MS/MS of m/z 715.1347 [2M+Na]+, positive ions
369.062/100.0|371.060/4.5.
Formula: C13H13F3N4O2S
Instrument: Bruker timsTOF Pro 2
Collision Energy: 40 eV
Ccs: 251.8
